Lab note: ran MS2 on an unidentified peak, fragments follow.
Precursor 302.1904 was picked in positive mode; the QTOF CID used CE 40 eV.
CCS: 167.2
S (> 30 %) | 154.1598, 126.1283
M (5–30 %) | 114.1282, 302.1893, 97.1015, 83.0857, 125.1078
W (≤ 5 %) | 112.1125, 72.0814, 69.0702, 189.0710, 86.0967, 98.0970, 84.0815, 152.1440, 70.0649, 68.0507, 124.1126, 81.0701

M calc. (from [M+H]+): 302.1904 - 1.0073 = 301.1831 Da
There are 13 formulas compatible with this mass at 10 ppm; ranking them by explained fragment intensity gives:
C12H21F2N7 +1.6 ppm, 97%
C14H27N3O2S +2.4 ppm, 97%
C14H24FN3O3 +9.8 ppm, 97%
Equally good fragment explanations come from C14H27N3O2S and C12H21F2N7. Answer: C14H27N3O2S, with +2.4 ppm error and RDBE 3.
Fragment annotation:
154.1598 C10H20N+, loss of C4H8N2O2S
126.1283 C8H16N+, loss of C6H12N2O2S
114.1282 C7H16N+, loss of C7H12N2O2S
97.1015 C7H13+, loss of C7H15N3O2S
83.0857 C6H11+, loss of C8H17N3O2S
Verdict: 3-cyano-N-[1-(3,5-dimethylpiperidin-1-yl)propan-2-yl]propane-1-sulfonamide, formula C14H27N3O2S, SMILES CC1CC(C)CN(CC(C)NS(=O)(=O)CCCC#N)C1.
